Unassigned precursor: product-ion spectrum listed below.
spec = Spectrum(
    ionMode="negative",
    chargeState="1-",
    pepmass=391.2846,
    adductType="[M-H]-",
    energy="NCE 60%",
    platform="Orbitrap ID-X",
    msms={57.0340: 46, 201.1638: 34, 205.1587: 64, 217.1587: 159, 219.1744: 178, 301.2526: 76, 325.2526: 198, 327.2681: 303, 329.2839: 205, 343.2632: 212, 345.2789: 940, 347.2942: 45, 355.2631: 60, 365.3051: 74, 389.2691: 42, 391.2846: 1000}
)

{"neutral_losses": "CH2O2 (formic acid (or H2O + CO)) to 345.2789", "formula": "C24H40O4", "name": "Isodeoxycholic acid", "smiles": "C12(C)CCCCC1CC(O)C1C2CC(O)C2(C)C(C(C)CCC(=O)O)CCC12"}
